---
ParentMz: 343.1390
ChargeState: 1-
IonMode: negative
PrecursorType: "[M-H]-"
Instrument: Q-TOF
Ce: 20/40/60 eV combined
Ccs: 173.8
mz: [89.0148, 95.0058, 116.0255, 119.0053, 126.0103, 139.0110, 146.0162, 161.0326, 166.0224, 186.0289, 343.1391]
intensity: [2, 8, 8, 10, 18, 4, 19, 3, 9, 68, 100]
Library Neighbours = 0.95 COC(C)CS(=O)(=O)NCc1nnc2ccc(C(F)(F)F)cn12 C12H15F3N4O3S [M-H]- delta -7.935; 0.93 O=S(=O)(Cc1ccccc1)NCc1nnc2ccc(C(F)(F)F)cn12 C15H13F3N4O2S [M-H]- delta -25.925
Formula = C15H19F3N4O2
Fragments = 186.0289 C7H3F3N3-, 166.0224 C7H2F2N3-, 146.0162 C7HFN3-, 116.0255 C6H2N3-
Groups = amide; methoxy; pyridine; trifluoromethyl
Smiles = CCC(C)C(OC)C(=O)NCc1nnc2ccc(C(F)(F)F)cn12
